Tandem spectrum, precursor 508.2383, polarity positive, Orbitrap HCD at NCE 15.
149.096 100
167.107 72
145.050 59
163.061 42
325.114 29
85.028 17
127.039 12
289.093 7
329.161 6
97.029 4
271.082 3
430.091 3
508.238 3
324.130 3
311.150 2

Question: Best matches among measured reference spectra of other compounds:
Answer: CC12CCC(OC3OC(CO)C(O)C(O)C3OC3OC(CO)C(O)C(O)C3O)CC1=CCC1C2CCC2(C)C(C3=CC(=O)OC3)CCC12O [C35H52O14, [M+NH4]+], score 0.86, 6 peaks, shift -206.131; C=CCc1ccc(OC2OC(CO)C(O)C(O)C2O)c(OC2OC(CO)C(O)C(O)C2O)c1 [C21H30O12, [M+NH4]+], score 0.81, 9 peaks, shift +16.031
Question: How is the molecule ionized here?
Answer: [M+NH4]+
Question: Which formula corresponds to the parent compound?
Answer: C22H34O12
Question: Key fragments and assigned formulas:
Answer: 325.114 C12H21O10+; 289.093 C12H17O8+; 167.107 C10H15O2+; 163.061 C6H11O5+; 149.096 C10H13O+; 145.050 C6H9O4+; 127.039 C6H7O3+; 85.028 C4H5O2+
Question: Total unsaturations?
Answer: 6
Question: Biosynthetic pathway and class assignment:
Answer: Terpenoids > Monoterpenoids > Secoiridoid monoterpenoids
Question: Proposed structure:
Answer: CC1=C(C(=O)OC2OC(COC3OC(CO)C(O)C(O)C3O)C(O)C(O)C2O)C(C)(C)CC=C1
Question: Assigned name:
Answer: jasminoside R
Question: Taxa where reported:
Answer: Gardenia jasminoides
